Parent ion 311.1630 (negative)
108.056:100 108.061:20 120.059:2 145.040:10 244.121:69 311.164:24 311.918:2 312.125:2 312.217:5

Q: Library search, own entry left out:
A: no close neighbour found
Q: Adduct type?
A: [M-H]-
Q: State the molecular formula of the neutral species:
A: C16H20N6O
Q: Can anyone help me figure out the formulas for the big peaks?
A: 244.121 C12H14N5O-, 108.056 C5H6N3-
Q: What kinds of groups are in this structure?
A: amide; nitrile; benzene ring
Q: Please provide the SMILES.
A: CC(C)C(NC(=O)c1ccccc1)c1nnn(CCCC#N)n1
Q: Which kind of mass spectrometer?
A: Bruker timsTOF Pro 2
Q: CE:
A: stepped 20/40/60 eV
Q: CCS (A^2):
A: 173.1
